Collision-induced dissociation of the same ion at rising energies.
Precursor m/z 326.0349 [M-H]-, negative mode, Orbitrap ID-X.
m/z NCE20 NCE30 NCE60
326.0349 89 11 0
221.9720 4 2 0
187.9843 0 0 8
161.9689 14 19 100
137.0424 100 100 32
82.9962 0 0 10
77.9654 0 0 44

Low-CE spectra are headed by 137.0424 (C8H9S-); high-CE spectra are headed by 161.9689 (C4H4NO2S2-).
Which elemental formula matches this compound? C14H17NO2S3. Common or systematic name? N-{2-[(2-methylbenzyl)sulfanyl]ethyl}-2-thiophenesulfonamide. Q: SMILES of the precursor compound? s1cccc1S(=O)(=O)NCCSCc1ccccc1C.
